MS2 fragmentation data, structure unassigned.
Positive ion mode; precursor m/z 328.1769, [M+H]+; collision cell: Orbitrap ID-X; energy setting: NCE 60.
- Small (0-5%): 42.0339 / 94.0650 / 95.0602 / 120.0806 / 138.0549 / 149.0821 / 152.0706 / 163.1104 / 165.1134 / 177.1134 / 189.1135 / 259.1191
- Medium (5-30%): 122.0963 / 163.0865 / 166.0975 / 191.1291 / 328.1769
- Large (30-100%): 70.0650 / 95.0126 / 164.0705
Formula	C17H21N5O2
Smiles	O=C(c1ccco1)N1CCN(c2cnnc(N3CCCC3)c2)CC1
